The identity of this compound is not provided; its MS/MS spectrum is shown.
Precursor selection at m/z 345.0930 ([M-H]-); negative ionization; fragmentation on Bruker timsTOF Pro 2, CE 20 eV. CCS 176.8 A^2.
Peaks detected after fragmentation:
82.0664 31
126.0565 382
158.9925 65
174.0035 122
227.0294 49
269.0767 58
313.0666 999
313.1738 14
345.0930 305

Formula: C14H19FN2O5S
Groups: ester; amide; methoxy; sulfonamide; benzene ring; aryl fluoride
Smiles: COC(=O)C(C)(C)NC(=O)CCNS(=O)(=O)c1ccc(F)cc1
